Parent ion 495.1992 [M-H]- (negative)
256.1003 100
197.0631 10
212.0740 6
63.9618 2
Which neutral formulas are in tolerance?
C24H36N2O5S2 (-0.2 ppm), C26H33N4O2PS (+0.6 ppm), C18H39Cl2FN4O4S (+2.4 ppm); 152 CHNOPSFCl formulas within 5 ppm
Candidate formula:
C24H36N2O5S2
What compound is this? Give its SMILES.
c1(C)cc(C)c(C)c(S(=O)(=O)NCCN(CCO)S(=O)(=O)c2c(C)c(C)cc(C)c2C)c1C
Instrument:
Orbitrap ID-X
Energy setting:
30% (normalized)
